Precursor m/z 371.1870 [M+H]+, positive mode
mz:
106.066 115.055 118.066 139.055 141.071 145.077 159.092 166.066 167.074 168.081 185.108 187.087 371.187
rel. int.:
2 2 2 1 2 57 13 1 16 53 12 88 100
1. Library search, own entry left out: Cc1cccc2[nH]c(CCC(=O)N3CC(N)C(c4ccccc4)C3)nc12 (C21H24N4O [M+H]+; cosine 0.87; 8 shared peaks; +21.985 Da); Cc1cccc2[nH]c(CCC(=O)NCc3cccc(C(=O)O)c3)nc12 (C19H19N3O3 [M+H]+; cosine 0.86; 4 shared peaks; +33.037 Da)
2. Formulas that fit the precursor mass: C20H31FOS2 (-0.8 ppm), C23H22N4O (+1.0 ppm), C12H25ClF2N8O (-2.9 ppm), C12H28ClFN8S (-8.9 ppm), C13H25F3N6OS (+9.3 ppm); 63 CHNOPSFCl formulas within 10 ppm
3. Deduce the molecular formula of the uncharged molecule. C23H22N4O
4. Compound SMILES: Cc1cccc2[nH]c(CCC(=O)NCc3ccc(-c4ccncc4)cc3)nc12
5. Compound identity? 3-(4-methyl-1H-1,3-benzodiazol-2-yl)-N-{[4-(pyridin-4-yl)phenyl]methyl}propanamide
6. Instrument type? Bruker timsTOF Pro 2
7. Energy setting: 20/40/60 eV combined
8. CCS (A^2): 204.1
